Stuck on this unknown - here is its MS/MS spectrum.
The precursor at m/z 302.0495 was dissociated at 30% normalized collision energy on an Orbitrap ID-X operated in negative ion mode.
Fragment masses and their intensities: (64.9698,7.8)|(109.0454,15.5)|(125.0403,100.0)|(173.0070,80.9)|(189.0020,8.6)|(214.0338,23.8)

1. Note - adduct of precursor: [M-H]-
2. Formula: C12H14FNO5S
3. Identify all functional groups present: carboxylic acid, sulfonamide, benzene ring, morpholine, aryl fluoride
4. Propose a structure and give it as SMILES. Cc1cc(F)cc(S(=O)(=O)N2CCOCC2C(=O)O)c1
